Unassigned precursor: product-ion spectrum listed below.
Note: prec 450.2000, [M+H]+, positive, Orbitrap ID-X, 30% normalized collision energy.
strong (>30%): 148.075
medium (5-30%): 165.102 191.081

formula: C23H26F3N3O3
smiles: O=C(NCc1cc2c([nH]c1=O)CCC2)NC(c1cccc(C(F)(F)F)c1)C1CCOCC1
